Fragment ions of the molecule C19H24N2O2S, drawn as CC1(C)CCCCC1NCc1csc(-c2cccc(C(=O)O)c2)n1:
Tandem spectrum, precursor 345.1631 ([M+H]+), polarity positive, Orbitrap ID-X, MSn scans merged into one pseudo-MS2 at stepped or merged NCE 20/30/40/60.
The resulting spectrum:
41.039 3% [C3H5+], 44.979 50%, 55.054 9% [C4H7+], 65.038 3% [C5H5+], 69.070 41% [C5H9+], 70.995 98%, 111.117 14% [C8H15+], 130.029 2%, 148.039 8%, 218.027 100% [C11H8NO2S+], 235.054 58% [C11H11N2O2S+], 345.163 32% [C19H25N2O2S+]
